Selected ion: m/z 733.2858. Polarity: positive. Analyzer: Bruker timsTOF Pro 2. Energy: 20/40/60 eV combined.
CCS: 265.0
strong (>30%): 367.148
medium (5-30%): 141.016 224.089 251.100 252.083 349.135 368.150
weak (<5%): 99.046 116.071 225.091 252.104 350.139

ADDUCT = [2M+H]+
FORMULA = C18H20F2N2O4
FRAGMENTS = 252.083 C13H12F2NO2+; 251.100 C13H13F2N2O+
GROUPS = carboxylic acid; amide; benzene ring; piperidine; aryl fluoride
SMILES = O=C(NCC1(C(=O)O)CC1)C1CCN(C(=O)c2ccc(F)cc2F)CC1
